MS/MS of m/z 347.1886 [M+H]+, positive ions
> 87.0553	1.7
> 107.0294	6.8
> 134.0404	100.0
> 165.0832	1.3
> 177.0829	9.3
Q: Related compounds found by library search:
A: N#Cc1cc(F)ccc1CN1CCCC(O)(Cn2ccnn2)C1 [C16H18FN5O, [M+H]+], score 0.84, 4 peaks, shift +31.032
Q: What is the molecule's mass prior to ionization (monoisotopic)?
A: 346.1805
Q: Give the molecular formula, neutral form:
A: C18H23FN4O2
Q: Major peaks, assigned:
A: 177.0829 C10H10FN2+; 134.0404 C8H5FN+; 107.0294 C7H4F+
Q: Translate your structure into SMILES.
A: C(#N)c1ccc(F)c(CN(C)C(=O)CN(CC(N)=O)C2CCCC2)c1
Q: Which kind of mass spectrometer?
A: Bruker timsTOF Pro 2
Q: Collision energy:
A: 60 eV
Q: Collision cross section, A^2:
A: 182.7
